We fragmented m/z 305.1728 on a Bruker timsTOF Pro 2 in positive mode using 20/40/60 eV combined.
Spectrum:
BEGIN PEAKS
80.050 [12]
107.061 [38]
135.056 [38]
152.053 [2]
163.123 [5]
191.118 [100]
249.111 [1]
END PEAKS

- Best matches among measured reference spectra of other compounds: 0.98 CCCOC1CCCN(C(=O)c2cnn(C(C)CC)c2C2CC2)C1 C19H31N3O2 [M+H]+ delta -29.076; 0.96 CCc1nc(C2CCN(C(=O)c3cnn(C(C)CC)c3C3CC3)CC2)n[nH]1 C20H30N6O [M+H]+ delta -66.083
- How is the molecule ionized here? [M+H]+
- Formulas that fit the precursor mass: C13H24F4O3 (-2.1 ppm), C14H20N6O2 (+2.5 ppm), C14H22F6 (+9.7 ppm); 23 CHNOPSFCl formulas within 10 ppm
- MolecularFormula: C14H20N6O2
- Assigned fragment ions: 191.118 C11H15N2O+, 163.123 C10H15N2+, 135.056 C7H7N2O+, 107.061 C6H7N2+
- Groups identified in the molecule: amide, methoxy, pyrazole
- Write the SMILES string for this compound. CCC(C)n1ncc(C(=O)Nc2n[nH]c(OC)n2)c1C1CC1
